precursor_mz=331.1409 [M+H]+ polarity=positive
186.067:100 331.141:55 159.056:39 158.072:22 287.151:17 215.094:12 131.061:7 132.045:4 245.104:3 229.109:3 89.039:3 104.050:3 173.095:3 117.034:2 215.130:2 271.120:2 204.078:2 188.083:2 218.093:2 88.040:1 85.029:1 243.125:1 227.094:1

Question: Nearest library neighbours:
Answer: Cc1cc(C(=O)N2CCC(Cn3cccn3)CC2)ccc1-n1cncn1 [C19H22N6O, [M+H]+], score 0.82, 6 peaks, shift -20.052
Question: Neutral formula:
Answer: C16H18N4O4
Question: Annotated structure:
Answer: O=C(O)CC1CN(C(=O)c2ccc(-n3cncn3)cc2C)CCO1
Question: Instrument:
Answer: Bruker timsTOF Pro 2
Question: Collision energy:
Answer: 40 eV
Question: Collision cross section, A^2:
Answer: 185.3
